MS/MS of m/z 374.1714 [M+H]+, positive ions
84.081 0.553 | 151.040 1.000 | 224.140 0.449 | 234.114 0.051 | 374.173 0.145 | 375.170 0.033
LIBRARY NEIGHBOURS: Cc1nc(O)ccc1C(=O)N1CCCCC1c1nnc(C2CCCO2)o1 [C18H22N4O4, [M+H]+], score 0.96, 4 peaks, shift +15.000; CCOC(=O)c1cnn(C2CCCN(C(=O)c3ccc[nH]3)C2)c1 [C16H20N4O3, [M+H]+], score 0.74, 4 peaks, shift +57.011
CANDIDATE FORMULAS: C15H19F4N7 (+0.8 ppm), C19H23N3O5 (+0.9 ppm), C14H29F2N3O2S2 (-7.5 ppm); 76 CHNOPSFCl formulas within 10 ppm
FORMULA: C19H23N3O5
FRAGMENTS: 234.114 C13H16NO3+; 224.140 C11H18N3O2+; 151.040 C8H7O3+; 84.081 C5H10N+
DIAGNOSTIC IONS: 84.081 = tetrahydropyridinium (piperidine type)
SMILES: COc1ccc(C(=O)N2CCCCC2c2nnc(C3CCCO3)o2)c(O)c1
INSTRUMENT: Bruker timsTOF Pro 2
COLLISION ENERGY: 20 eV
CCS: 191.4
